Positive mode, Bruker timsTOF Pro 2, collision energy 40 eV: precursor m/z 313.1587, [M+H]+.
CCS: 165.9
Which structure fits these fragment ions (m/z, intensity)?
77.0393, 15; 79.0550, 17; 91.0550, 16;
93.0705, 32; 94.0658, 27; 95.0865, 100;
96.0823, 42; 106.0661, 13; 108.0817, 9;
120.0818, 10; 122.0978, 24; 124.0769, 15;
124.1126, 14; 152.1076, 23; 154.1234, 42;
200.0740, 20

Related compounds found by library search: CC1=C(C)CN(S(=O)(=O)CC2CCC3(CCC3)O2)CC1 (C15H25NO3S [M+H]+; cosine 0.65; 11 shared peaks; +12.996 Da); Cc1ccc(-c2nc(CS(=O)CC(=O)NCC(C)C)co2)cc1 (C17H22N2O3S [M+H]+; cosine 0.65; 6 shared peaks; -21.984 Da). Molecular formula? C15H24N2O3S. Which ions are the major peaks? 154.1234 C9H16NO+; 96.0823 C6H10N+; 95.0865 C7H11+; 94.0658 C6H8N+; 93.0705 C7H9+. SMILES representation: CC(C)(CC#N)CS(=O)(=O)N1CC2(CCC2)C2COCC21.
